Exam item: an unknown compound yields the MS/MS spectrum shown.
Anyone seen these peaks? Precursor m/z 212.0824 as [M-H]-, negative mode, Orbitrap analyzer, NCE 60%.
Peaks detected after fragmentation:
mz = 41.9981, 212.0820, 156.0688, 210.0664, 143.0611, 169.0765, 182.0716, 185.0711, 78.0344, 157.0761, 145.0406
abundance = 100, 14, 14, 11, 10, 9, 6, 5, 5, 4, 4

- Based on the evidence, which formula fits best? C12H11N3O
- Tentative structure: O=C1NCCc2[nH]c(-c3ccncc3)cc21
